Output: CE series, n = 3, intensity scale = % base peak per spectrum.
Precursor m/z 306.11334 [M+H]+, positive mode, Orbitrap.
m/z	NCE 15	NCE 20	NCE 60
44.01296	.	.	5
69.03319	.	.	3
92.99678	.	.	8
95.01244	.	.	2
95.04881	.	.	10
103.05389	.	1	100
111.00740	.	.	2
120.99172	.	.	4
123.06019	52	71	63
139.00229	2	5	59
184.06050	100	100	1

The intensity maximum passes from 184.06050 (C8H10NO4+) at low energy to 103.05389 (C8H7+) at high energy.
fragments	184.06050 C8H10NO4+; 139.00229 C6H3O4+; 123.06019 C8H8F+; 103.05389 C8H7+
formula	C16H16FNO4
smiles	CCN(C(=O)c1cc(C(=O)O)co1)C(C)c1ccc(F)cc1
